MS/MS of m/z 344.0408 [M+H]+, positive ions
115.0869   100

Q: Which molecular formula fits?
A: C13H15BrFN3O2
Q: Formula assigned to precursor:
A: C13H16BrFN3O2+
Q: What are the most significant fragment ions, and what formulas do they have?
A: 115.0869 C5H11N2O+
Q: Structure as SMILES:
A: CN1CCC(NC(=O)NCc2cc(F)cc(Br)c2)C1=O
Q: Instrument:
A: Bruker timsTOF Pro 2
Q: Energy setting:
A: 20 eV
Q: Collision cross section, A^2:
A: 169.6
